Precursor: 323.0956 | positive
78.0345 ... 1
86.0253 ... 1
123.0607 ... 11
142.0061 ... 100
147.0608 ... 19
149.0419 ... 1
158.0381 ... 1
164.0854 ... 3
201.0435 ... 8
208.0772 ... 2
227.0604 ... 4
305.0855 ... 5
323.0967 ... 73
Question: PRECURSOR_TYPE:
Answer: [M+H]+
Question: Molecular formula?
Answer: C16H16ClFN2O2
Question: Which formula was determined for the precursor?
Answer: C16H17ClFN2O2+
Question: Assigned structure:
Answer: Cn1cc(Cl)cc1C(=O)N1CC(O)CC1c1ccc(F)cc1
Question: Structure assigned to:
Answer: 1-(4-chloro-1-methyl-1H-pyrrole-2-carbonyl)-5-(4-fluorophenyl)pyrrolidin-3-ol
Question: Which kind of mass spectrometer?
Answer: Bruker timsTOF Pro 2
Question: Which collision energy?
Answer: 20 eV
Question: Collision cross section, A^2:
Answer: 172.2
